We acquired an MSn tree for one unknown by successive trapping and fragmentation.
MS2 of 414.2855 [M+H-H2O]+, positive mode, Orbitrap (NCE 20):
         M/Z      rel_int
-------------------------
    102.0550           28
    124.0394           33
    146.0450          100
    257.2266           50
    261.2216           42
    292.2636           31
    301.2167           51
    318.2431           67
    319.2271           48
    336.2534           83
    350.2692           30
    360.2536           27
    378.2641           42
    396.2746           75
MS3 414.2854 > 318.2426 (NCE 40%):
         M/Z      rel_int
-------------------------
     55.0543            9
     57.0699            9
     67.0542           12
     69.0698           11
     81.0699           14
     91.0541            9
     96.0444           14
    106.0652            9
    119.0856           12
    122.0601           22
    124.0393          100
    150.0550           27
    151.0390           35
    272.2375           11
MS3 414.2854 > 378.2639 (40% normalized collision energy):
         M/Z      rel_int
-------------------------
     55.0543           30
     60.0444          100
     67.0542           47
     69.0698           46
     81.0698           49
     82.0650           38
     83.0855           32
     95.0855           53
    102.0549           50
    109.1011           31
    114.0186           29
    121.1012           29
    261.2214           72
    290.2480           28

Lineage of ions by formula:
C22H40NO6+ -(C2H8O4)-> C20H32NO2+
C22H40NO6+ -(H4O2)-> C22H36NO4+
- Based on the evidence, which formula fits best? C22H41NO7
- What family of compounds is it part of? Fatty Acyls / Fatty acids and conjugates
- Identified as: Fumifungin
- Report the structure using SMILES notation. CCCCCCC(O)CCCCCCC=CC(O)C(OC(C)=O)C(O)C(N)C(=O)O
